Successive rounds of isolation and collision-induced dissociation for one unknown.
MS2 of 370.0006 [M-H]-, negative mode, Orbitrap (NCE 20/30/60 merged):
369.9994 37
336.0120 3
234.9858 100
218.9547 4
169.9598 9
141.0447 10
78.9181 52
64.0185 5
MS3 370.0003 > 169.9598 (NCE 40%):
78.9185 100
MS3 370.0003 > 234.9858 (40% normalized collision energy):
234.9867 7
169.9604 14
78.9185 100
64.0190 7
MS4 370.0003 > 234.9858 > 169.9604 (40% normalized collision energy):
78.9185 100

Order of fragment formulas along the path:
C17H13BrN3S- -(C7H5NS)-> C10H8BrN2-
Q: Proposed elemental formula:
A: C17H14BrN3S
Q: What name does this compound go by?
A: 1-(4-bromophenyl)-5-methyl-N-phenyl-1H-pyrazole-4-carbothioamide
Q: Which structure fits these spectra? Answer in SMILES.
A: Cc1c(C(=S)Nc2ccccc2)cnn1-c1ccc(Br)cc1
